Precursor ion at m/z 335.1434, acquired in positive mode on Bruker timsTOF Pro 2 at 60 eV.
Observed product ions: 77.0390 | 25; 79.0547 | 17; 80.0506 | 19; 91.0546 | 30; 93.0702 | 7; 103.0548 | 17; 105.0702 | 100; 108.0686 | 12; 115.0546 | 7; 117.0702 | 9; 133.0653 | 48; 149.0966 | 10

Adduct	[M+H]+
Formula	C17H22N2O3S
Smiles	COc1cc(C)c(C(C)C)cc1S(=O)(=O)Nc1cc(C)ccn1
Name	2-methoxy-4-methyl-N-(4-methylpyridin-2-yl)-5-(propan-2-yl)benzene-1-sulfonamide
